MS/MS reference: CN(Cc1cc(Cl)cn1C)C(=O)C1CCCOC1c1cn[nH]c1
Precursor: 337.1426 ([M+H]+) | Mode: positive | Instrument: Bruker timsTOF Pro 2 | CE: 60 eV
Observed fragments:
81.045; 13 C4H5N2+
87.000; 6
92.050; 3 C6H6N+
93.058; 14 C6H7N+
111.995; 2 C5H3ClN+
127.019; 11
128.027; 100 C6H7ClN+
166.024; 4
